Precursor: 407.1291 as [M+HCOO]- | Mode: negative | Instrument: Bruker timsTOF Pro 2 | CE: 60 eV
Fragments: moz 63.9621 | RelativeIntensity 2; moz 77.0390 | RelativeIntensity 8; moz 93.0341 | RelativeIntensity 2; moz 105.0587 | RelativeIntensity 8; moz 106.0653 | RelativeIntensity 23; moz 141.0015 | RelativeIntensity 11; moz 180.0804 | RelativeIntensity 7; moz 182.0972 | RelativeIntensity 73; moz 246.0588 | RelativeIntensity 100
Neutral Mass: 362.1300
Precursor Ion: C19H23N2O6S-
Fragments: 246.0588 C13H12NO2S-, 141.0015 C6H5O2S-, 106.0653 C7H8N-
Formula: C18H22N2O4S
Rdbe: 9
Groups: amide, alcohol, aniline nitrogen, sulfonamide, benzene ring
Smiles: Cc1ccc(N(CCC(=O)NCCO)S(=O)(=O)c2ccccc2)cc1
